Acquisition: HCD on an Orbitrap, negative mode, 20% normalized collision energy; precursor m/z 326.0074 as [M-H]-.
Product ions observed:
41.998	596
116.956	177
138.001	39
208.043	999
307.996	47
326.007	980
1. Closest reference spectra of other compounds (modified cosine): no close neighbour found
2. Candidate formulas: C9H14ClF4NOS2 (+1.6 ppm), C14H14ClNO2S2 (-2.4 ppm), C14H5F4NO4 (-2.4 ppm), C7H10F5N3O2S2 (+3.7 ppm), C9H11F2N3O4S2 (-3.8 ppm); 50 CHNOPSFCl formulas within 5 ppm
3. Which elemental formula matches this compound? C14H14ClNO2S2
4. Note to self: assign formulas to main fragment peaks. 208.043 C10H10NO2S-, 116.956 C4H2ClS-, 41.998 CNO-
5. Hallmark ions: 41.998 = cyanate
6. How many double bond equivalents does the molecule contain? 8
7. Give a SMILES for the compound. O=C(NCC1(O)CCCc2sccc21)c1ccc(Cl)s1
